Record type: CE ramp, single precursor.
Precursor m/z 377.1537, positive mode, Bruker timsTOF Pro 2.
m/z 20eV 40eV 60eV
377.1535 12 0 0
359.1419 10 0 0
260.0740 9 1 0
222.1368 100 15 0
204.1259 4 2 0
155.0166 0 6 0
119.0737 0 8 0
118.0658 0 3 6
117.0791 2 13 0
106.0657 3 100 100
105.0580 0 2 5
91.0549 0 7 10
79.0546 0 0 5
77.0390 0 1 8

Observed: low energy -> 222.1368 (C12H18N2O2+) base peak; high energy -> 106.0657 (C7H8N+) base peak.
adduct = [M+H]+
fragments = 359.1419 C19H23N2O3S+; 222.1368 C12H18N2O2+; 117.0791 C5H11NO2+; 106.0657 C7H8N+
formula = C19H24N2O4S
smiles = Cc1ccc(S(=O)(=O)N(CCC(=O)NCC(C)O)c2ccccc2)cc1
